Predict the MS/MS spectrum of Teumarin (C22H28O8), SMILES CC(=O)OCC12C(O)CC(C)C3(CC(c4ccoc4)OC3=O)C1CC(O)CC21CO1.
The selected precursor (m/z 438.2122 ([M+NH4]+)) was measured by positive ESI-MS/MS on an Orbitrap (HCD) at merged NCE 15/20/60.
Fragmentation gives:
intense [> 30 %]	361.1649, 297.1490, 325.1439, 343.1543
moderate [5–30 %]	279.1385, 157.1013, 81.0333, 251.1432, 142.0780, 403.1756, 231.1020, 315.1596
